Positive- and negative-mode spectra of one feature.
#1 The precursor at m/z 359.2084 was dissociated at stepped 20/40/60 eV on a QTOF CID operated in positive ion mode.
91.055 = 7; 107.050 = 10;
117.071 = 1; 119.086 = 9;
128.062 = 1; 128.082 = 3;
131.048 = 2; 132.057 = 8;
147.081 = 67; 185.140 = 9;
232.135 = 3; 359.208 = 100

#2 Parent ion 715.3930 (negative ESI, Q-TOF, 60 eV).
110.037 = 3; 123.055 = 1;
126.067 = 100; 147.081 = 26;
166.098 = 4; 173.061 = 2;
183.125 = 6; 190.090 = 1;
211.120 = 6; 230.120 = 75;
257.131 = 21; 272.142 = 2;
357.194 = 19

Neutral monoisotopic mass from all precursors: 358.2011 from 359.2084 as [M+H]+; 358.2001 from 715.3930 as [2M-H]-.
formula: C19H26N4O3
fragments: from the [M+H]+ precursor, 185.140 C8H17N4O+; 147.081 C10H11O+; 132.057 C7H6N3+; 119.086 C9H11+; 107.050 C7H7O+
smiles: CN(C)Cc1nc(C(C)(C)NC(=O)C2CCCc3c(O)cccc32)no1
